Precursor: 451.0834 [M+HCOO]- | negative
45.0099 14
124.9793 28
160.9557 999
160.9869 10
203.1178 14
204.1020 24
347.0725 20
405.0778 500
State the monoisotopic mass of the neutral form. 406.0851
Give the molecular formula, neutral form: C20H20Cl2N2O3
Give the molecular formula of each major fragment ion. 405.0778 C20H19Cl2N2O3-
Known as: 2-(2,4-dichlorophenoxy)-N-[4-(1-piperidinylcarbonyl)phenyl]acetamide
Q: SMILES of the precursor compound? O=C(COc1ccc(Cl)cc1Cl)Nc1ccc(C(=O)N2CCCCC2)cc1
Which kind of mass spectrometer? Orbitrap ID-X
CE: NCE 15/20/60 merged
